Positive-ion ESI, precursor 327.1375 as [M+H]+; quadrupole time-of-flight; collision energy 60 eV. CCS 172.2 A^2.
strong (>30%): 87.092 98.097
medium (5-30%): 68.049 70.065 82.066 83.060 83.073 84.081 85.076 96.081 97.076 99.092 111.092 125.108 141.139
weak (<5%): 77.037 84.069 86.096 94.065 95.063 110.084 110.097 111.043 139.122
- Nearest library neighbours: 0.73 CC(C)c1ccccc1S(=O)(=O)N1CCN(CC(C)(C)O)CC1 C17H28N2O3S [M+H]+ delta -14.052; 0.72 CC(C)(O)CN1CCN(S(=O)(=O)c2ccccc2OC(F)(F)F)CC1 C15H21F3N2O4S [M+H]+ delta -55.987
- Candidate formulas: C15H22N2O4S (+0.6 ppm), C17H23ClO4 (+5.3 ppm), C17H20F2O4 (-8.4 ppm); 53 CHNOPSFCl formulas within 10 ppm
- Chemical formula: C15H22N2O4S
- Give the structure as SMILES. COc1cccc(O)c1S(=O)(=O)N1CCN(CC2CC2)CC1
